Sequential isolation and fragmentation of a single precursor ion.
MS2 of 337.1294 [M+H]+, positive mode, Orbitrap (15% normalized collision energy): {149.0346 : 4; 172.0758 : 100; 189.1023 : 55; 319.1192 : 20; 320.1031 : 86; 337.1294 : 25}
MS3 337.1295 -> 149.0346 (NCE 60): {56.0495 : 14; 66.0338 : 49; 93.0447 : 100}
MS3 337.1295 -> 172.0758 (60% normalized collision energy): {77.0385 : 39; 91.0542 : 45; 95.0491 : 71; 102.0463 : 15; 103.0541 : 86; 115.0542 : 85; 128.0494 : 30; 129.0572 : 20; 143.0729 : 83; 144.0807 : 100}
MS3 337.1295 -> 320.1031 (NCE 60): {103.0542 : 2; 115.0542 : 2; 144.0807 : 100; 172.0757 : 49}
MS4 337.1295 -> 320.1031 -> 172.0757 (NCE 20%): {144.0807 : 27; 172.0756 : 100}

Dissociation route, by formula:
C18H17N4O3+ -(C11H12N2O)-> C7H5N2O2+
C18H17N4O3+ -(C7H7N3O2)-> C11H10NO+
C18H17N4O3+ -(H3N)-> C18H14N3O3+ -(C7H4N2O2)-> C11H10NO+
formula: C18H16N4O3
smiles: Cn1c(=O)c(CNC(=O)c2cccnc2C(N)=O)cc2ccccc21
